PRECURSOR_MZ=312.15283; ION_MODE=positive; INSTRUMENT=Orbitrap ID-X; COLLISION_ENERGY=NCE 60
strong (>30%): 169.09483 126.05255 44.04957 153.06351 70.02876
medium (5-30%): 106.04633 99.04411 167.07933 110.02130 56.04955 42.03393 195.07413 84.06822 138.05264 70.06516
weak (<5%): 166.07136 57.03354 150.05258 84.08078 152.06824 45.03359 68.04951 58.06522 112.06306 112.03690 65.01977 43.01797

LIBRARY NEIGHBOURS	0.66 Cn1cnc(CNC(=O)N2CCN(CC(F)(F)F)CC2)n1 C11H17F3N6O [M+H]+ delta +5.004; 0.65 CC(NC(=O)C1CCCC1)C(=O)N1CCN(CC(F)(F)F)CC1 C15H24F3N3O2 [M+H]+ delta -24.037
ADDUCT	[M+H]+
CANDIDATE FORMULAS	C10H17N9O3 (+0.4 ppm), C12H20F3N3O3 (-0.4 ppm), C8H19F2N9S (+1.1 ppm); 13 CHNOPSFCl formulas within 5 ppm
FORMULA	C12H20F3N3O3
PRECURSOR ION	C12H21F3N3O3+
FRAGMENTS	169.09483 C6H12F3N2+; 153.06351 C5H8F3N2+; 126.05255 C4H7F3N+; 70.02876 C3H4NO+; 44.04957 C2H6N+
SMILES	C1COCC(CNC(=O)N2CCN(CC(F)(F)F)CC2)O1
